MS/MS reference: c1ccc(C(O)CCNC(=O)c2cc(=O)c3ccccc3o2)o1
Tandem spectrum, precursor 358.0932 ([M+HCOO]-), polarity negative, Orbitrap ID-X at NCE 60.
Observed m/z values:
41.998	27	CNO-
44.014	10	CH2NO-
44.998	10
101.039	6	C8H5-
109.029	36	C6H5O2-
145.029	100	C9H5O2-
